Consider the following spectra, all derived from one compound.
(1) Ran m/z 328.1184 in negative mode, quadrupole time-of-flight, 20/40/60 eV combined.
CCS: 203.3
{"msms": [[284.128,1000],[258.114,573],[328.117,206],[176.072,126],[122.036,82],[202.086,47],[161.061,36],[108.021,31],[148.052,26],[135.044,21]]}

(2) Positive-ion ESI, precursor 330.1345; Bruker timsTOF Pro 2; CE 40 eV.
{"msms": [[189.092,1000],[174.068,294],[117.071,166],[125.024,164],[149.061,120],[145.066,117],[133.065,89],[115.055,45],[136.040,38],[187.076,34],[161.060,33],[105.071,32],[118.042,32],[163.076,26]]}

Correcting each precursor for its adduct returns 329.1257 from 328.1184 as [M-H]-; 329.1272 from 330.1345 as [M+H]+.
{"formula": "C18H19NO5", "fragments": "from the [M+H]+ precursor, 189.092 C12H13O2+, 174.068 C11H10O2+, 149.061 C9H9O2+, 125.024 C6H5O3+, 117.071 C9H9+", "smiles": "O=C(O)c1occc1CN1CCCC1c1cccc2c1OCCO2"}
